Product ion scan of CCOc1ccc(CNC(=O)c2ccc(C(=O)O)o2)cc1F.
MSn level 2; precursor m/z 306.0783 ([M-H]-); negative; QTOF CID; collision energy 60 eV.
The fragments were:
136.0197 100, 109.0167 65 C5H3NO2-, 190.0315 20, 81.0213 17, 138.0360 17 C7H5FNO-, 176.0507 9, 111.0239 7, 175.0223 5, 156.0434 4, 121.0301 4, 204.0461 3 C11H7FNO2-
